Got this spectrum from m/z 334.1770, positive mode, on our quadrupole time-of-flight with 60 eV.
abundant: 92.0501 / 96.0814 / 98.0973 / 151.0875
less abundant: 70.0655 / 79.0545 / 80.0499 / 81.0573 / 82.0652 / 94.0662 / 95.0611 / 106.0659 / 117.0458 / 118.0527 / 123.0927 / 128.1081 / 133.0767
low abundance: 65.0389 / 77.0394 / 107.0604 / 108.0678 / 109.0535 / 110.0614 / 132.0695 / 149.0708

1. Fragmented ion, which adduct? [M+H]+
2. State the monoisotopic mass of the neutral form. 333.1689
3. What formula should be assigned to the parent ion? C17H24N3O4+
4. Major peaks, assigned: 151.0875 C8H11N2O+, 98.0973 C6H12N+, 92.0501 C6H6N+
5. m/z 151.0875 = C8H11N2O+
6. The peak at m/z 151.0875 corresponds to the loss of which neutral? C9H13NO3
7. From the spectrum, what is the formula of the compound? C17H23N3O4
8. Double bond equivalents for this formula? 8
9. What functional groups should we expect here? amide, lactam, methoxy, pyridine
10. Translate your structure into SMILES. COC1CCCCN(CC(=O)N2CCOc3ncc(C)cc32)C1=O
11. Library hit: 3-methoxy-1-(2-{7-methyl-1H,2H,3H-pyrido[2,3-b][1,4]oxazin-1-yl}-2-oxoethyl)azepan-2-one
